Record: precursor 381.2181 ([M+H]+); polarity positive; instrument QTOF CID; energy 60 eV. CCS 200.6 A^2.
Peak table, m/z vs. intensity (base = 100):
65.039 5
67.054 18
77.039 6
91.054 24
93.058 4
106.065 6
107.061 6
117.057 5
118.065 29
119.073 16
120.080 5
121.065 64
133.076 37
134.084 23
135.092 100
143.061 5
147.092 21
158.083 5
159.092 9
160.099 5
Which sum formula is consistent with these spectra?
C23H28N2O3
Parent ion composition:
C23H29N2O3+
Major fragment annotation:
135.092 C8H11N2+; 133.076 C8H9N2+; 121.065 C8H9O+; 118.065 C8H8N+; 91.054 C7H7+
How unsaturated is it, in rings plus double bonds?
11
Name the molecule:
1-{6-[(1-cyclopropyl-2-methoxyethyl)amino]-2,3-dihydro-1H-indol-1-yl}-2-(3-methoxyphenyl)ethan-1-one
Assigned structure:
COCC(Nc1ccc2c(c1)N(C(=O)Cc1cccc(OC)c1)CC2)C1CC1
